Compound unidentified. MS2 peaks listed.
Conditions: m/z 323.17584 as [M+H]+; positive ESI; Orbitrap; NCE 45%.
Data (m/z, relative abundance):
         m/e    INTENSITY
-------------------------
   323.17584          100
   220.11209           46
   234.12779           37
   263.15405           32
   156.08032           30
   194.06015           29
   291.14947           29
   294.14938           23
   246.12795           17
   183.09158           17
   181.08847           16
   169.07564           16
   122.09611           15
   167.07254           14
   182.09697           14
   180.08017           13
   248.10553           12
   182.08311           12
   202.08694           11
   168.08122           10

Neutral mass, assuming [M+H]+: 323.17584 - 1.0073 = 322.1686 Da.
The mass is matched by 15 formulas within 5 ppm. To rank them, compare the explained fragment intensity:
C20H22N2O2 +1.4 ppm, 97%
C12H26N4O4S +3.4 ppm, 90%
C10H20F2N8O2 +2.6 ppm, 86%
C11H24FN6O2P +1.0 ppm, 74%
C12H23F5N2O2 +1.8 ppm, 54%
Formula C20H22N2O2 matches the most product ion signal (+1.4 ppm, 11 rings plus double bonds).
Taking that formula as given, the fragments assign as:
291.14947 C19H19N2O+, loss of methanol (CH4O)
263.15405 C18H19N2+, loss of C2H4O2
234.12779 C17H16N+, loss of C3H7NO2
220.11209 C16H14N+, loss of C4H9NO2
156.08032 C11H10N+, loss of C9H13NO2
Matched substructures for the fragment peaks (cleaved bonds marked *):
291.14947 *C(=O)C1C2CC3C4=Nc5ccccc5C41CCN3CC2=CC
263.15405 *C1C2CC3C4=Nc5ccccc5C41CCN3CC2=CC
Top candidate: Strictamine, C20H22N2O2, SMILES CC=C1CN2CCC34C(=Nc5ccccc53)C2CC1C4C(=O)OC
Which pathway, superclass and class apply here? Alkaloids / Tryptophan alkaloids
